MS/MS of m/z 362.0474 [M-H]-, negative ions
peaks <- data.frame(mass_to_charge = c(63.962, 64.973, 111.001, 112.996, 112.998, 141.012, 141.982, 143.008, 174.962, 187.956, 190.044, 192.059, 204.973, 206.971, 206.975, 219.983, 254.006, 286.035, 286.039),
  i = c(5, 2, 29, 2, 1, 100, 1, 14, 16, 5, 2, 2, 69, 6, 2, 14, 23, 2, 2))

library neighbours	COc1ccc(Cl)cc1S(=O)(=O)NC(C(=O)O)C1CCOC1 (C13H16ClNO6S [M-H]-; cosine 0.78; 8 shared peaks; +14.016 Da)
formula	C14H18ClNO6S
groups	carboxylic acid, methoxy, sulfonamide, benzene ring, pyrrolidine, aryl chloride
smiles	O=S(=O)(c1ccc(Cl)cc1OC)N1CCCC1(COC)C(=O)O
name	1-(4-chloro-2-methoxybenzenesulfonyl)-2-(methoxymethyl)pyrrolidine-2-carboxylic acid
instrument	Bruker timsTOF Pro 2
collision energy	40 eV
ccs	173.5
